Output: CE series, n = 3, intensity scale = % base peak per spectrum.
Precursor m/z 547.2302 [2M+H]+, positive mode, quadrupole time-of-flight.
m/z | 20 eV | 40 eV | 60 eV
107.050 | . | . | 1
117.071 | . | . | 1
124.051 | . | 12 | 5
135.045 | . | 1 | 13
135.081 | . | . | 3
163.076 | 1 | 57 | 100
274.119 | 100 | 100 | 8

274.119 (C14H16N3O3+) is most intense at low collision energy but is overtaken by 163.076 (C10H11O2+) at high collision energy.
Which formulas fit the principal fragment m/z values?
274.119 C14H16N3O3+; 163.076 C10H11O2+; 135.045 C8H7O2+; 124.051 C5H6N3O+
Neutral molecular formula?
C14H15N3O3
Translate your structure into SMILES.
Oc1cc(NCc2ccc3c(c2)OCCCO3)ncn1
